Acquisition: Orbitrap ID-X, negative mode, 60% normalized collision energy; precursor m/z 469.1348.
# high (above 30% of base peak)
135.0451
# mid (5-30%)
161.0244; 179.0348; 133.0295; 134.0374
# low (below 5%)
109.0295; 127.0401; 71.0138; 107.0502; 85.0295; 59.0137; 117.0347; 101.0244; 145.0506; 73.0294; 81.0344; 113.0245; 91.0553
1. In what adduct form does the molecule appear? [M-H]-
2. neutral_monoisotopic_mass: 470.1424
3. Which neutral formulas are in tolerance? C21H26O12 (-0.7 ppm), C17H34Cl2FO7P (+3.7 ppm), C19H16F6N8 (+4.0 ppm), C11H27Cl2F2N10O2P (+4.2 ppm), C14H31O15P (+4.3 ppm); 177 CHNOPSFCl formulas within 5 ppm
4. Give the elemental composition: C21H26O12
5. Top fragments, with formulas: 179.0348 C9H7O4-; 161.0244 C9H5O3-; 135.0451 C8H7O2-; 134.0374 C8H6O2-; 133.0295 C8H5O2-; 109.0295 C6H5O2-
6. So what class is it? Cinnamic acids and derivatives / Hydroxycinnamic acids and derivatives
7. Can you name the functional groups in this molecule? ester; phenol; alcohol; glycoside; benzene ring
8. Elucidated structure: O=C(C=Cc1ccc(O)c(O)c1)OC1C(O)C=CC(OC2OC(CO)C(O)C(O)C2O)C1O
